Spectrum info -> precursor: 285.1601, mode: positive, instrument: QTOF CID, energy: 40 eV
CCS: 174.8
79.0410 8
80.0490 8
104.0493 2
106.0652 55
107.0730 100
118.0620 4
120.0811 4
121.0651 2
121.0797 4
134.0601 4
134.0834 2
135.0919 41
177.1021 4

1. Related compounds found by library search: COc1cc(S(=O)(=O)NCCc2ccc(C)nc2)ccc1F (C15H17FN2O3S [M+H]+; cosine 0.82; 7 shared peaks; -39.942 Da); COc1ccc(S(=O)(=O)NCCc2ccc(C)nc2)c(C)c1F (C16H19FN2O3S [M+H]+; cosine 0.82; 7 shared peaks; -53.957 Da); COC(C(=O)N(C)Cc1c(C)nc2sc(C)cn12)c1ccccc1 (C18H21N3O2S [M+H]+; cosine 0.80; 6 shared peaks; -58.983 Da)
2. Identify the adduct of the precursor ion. [M+H]+
3. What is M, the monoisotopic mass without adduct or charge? 284.1525
4. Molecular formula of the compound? C17H20N2O2
5. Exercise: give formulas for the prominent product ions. 135.0919 C8H11N2+; 107.0730 C7H9N+; 106.0652 C7H8N+; 80.0490 C5H6N+; 79.0410 C5H5N+
6. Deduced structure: CCC(NC(=O)C(C)Oc1ccccc1)c1ccncc1
7. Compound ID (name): 2-phenoxy-N-[1-(pyridin-4-yl)propyl]propanamide
